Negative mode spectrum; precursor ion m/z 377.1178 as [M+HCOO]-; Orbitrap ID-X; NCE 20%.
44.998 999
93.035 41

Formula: C17H20N2O3S
Precursor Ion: C18H21N2O5S-
Fragments: 93.035 C6H5O-
Groups: ketone, urea, benzene ring, thiophene
Smiles: CC(=O)c1ccc(CCNC(=O)NCCOc2ccccc2)s1
